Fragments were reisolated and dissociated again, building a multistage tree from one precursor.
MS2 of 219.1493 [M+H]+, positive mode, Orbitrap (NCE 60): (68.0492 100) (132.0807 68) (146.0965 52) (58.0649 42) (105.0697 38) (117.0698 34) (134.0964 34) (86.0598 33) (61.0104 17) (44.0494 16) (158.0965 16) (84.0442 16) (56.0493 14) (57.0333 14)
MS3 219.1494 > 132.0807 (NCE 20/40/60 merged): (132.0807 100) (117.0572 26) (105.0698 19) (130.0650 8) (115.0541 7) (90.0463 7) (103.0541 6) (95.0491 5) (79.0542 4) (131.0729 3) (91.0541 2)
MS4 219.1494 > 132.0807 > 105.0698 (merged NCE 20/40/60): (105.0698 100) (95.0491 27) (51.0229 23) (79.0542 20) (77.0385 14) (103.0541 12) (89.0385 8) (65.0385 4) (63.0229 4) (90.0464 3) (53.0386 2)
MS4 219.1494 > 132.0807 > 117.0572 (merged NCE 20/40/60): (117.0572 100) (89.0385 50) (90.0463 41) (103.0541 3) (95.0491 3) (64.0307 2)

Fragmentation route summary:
C13H19N2O+ -(C4H9NO)-> C9H10N+ -(CHN)-> C8H9+
C13H19N2O+ -(C4H9NO)-> C9H10N+ -(CH3)-> C8H7N+
{"formula": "C13H18N2O", "smiles": "OC1CNCC1N1CCc2ccccc2C1"}
